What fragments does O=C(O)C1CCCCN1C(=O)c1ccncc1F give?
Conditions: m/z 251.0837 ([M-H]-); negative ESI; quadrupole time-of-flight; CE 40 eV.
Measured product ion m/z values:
    185.072 Th, 2.7 (C11H9N2O-)
    158.048 Th, 4.7 (C9H6N2O-)
    96.025 Th, 100.0 (C5H3FN-)
    78.035 Th, 5.4 (C5H4N-)
    76.019 Th, 15.2 (C5H2N-)
